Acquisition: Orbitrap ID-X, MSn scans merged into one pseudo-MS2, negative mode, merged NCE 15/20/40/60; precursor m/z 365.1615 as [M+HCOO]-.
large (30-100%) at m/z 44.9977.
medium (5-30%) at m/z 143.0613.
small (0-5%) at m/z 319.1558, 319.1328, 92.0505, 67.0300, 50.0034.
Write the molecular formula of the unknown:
C19H20N4O
Write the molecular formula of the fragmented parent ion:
C20H21N4O3-
Fragment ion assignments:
319.1558 C19H19N4O-, 143.0613 C9H7N2-
Groups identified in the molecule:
urea, benzene ring, imidazole
Write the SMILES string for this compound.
CC(NC(=O)NCc1ccccc1-n1ccnc1)c1ccccc1
